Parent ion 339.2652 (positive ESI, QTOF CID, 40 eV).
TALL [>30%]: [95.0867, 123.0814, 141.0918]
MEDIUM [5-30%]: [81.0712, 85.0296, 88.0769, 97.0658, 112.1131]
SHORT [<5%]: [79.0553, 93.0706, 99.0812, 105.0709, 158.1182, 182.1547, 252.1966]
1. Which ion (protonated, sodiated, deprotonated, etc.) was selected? [M+H]+
2. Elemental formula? C19H34N2O3
3. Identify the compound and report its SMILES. CC(NC(=O)CCC1CCCCO1)C1(N2CCOCC2)CCCC1
